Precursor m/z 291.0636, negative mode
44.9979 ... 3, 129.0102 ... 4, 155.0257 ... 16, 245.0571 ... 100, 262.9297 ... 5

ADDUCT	[M+HCOO]-
CANDIDATE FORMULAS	C8H17F2O2PS (-0.4 ppm), C9H11FN2O5 (+0.8 ppm), C15H9F3 (-1.0 ppm), C6H16Cl2N4O2 (+1.5 ppm); 14 CHNOPSFCl formulas within 5 ppm
FORMULA	C9H11FN2O5
FRAGMENTS	245.0571 C9H10FN2O5-, 155.0257 C6H4FN2O2-, 129.0102 C4H2FN2O2-
SMILES	O=c1[nH]c(=O)n(C2CC(O)C(CO)O2)cc1F
NAME	floxuridine
INSTRUMENT	Orbitrap ID-X
COLLISION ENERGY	20% (normalized)
